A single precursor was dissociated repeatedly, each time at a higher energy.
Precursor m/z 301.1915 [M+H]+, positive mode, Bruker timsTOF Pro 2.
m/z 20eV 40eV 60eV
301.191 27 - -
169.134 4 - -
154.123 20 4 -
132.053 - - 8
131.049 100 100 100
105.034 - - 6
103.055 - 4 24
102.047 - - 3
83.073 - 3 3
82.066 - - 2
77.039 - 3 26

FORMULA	C18H24N2O2
SMILES	c1ccc2oc(CNC3CCN(C4CCOC4)CC3)cc2c1
